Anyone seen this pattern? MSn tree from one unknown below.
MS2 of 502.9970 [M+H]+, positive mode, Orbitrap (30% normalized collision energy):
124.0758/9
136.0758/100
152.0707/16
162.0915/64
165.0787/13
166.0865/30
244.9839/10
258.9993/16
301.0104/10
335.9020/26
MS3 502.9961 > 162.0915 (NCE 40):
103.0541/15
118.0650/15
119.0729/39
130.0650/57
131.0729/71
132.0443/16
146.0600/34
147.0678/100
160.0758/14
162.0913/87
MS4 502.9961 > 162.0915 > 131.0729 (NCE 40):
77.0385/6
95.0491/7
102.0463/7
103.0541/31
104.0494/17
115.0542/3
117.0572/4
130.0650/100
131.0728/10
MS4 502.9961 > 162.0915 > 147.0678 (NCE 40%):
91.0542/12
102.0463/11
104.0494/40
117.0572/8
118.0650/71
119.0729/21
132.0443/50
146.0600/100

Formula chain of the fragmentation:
C22H21Br2N2O2+ -(C12H9Br2NO)-> C10H12NO+ -(CH3O)-> C9H9N+
C22H21Br2N2O2+ -(C12H9Br2NO)-> C10H12NO+ -(CH3)-> C9H9NO+
Composition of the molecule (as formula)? C22H20Br2N2O2
Putative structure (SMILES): COc1cccc(NCC(O)Cn2c3ccc(Br)cc3c3cc(Br)ccc32)c1
Name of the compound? P7C3-OMe
